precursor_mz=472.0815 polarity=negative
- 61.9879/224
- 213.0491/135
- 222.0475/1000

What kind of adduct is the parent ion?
[M+Cl]-
Monoisotopic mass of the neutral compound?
437.1122
Deduce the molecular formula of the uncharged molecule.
C22H17F2N5OS
For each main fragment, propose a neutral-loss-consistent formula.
213.0491 C12H9N2S-
Chemical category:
Benzene and substituted derivatives / Phenylpropanes
Substructure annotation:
alcohol, nitrile, benzene ring, thiazole, aryl fluoride
Canonical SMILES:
CC(c1nc(-c2ccc(C#N)cc2)cs1)C(O)(Cn1cncn1)c1cc(F)ccc1F
Assigned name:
Isavuconazole
Instrument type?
Orbitrap ID-X
Which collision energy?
NCE 15
